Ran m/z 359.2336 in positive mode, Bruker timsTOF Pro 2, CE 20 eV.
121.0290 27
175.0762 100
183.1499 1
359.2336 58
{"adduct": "[M+H]+", "candidate_formulas": "C13H32ClFN6O2 (+1.1 ppm), C21H30N2O3 (+1.9 ppm), C16H30F4N2O2 (+5.5 ppm), C21H30F4 (-5.7 ppm); 29 CHNOPSFCl formulas within 10 ppm", "formula": "C21H30N2O3", "precursor_ion": "C21H31N2O3+", "fragments": "175.0762 C11H11O2+, 121.0290 C7H5O2+", "smiles": "CC1CN(C2CCOCC2)CCN1C(=O)c1ccc(OCC2CC2)cc1"}
